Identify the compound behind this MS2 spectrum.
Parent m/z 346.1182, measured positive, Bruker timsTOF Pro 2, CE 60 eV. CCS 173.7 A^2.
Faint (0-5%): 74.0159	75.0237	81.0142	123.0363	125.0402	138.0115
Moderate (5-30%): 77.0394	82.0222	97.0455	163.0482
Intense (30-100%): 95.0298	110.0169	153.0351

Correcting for [M+H]+, the parent compound comes out at 346.1182 - 1.0073 = 345.1109 Da.
77 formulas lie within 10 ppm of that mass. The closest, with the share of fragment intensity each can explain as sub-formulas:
C10H13F2N9O3 -0.1 ppm, 100%
C8H15F4N9S +0.6 ppm, 100%
C16H19F3NO2P +1.1 ppm, 100%
C15H15F4N3O2 +2.6 ppm, 100%
C13H12FN9O2 +3.3 ppm, 100%
Fragment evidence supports C15H15F4N3O2 and C10H13F2N9O3 equally; accepted formula C15H15F4N3O2 at +2.6 ppm with RDBE 8.
Given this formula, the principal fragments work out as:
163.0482 C6H6F3N2+, loss of C9H10FNO2
153.0351 C8H6FO2+, loss of C7H10F3N3
125.0402 C7H6FO+, loss of C8H10F3N3O
Suggested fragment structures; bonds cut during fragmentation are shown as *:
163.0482 *Cc1nccn1CC(F)(F)F
153.0351 *C(=O)c1ccc(OC)cc1F
125.0402 *c1ccc(OC)cc1F
The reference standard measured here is 2-fluoro-4-methoxy-N-methyl-N-{[1-(2,2,2-trifluoroethyl)-1H-imidazol-2-yl]methyl}benzamide, C15H15F4N3O2, COc1ccc(C(=O)N(C)Cc2nccn2CC(F)(F)F)c(F)c1.
